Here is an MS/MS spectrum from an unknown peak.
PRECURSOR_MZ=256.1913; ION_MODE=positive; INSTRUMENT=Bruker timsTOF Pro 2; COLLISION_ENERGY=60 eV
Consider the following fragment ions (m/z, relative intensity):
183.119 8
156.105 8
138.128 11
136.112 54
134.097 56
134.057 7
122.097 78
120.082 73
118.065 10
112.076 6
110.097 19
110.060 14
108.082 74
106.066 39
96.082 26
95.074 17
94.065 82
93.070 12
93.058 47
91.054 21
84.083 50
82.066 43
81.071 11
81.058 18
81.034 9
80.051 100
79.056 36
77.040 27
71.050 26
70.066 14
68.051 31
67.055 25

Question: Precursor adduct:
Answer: [M+H]+
Question: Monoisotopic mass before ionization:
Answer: 255.1834
Question: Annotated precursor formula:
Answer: C14H26NO3+
Question: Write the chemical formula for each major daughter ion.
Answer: 122.097 C8H12N+, 94.065 C6H8N+, 80.051 C5H6N+
Question: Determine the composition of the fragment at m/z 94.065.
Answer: C6H8N+
Question: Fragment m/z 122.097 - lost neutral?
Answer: C6H14O3
Question: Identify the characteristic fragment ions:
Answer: 84.083 = tetrahydropyridinium (piperidine type)
Question: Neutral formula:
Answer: C14H25NO3
Question: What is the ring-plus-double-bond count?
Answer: 3
Question: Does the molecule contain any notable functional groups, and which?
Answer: ester; tertiary amine; piperidine
Question: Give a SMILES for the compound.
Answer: C(=O)(OCC)C1CCCN(C2CC(OCC)C2)C1
